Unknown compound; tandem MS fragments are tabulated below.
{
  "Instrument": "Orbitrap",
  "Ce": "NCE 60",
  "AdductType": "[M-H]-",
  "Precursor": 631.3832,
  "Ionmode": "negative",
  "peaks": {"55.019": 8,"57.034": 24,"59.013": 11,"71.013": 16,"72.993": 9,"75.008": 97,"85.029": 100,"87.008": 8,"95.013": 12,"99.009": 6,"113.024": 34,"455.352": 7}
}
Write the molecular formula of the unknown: C36H56O9. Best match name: Calenduloside E. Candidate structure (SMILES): CC1(C)CCC2(C(=O)O)CCC3(C)C(=CCC4C5(C)CCC(OC6OC(C(=O)O)C(O)C(O)C6O)C(C)(C)C5CCC43C)C2C1. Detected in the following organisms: Hedera taurica, Aralia elata, Hedera helix, Hedera canariensis, among others.
